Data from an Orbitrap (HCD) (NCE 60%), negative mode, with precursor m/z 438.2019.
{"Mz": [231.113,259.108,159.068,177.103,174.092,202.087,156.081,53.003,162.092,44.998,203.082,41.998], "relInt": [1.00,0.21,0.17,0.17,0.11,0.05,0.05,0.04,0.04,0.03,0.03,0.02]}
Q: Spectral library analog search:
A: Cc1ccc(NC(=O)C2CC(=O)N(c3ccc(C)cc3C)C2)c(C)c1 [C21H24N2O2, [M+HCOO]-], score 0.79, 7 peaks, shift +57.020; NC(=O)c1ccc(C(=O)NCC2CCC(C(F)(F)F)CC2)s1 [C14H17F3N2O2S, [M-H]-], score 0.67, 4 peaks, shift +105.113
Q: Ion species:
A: [M+HCOO]-
Q: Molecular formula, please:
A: C23H27N3O3
Q: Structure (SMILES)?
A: CCc1ccccc1N1CC(C(=O)Nc2ccc(CC(=O)N(C)C)cc2)CC1=O
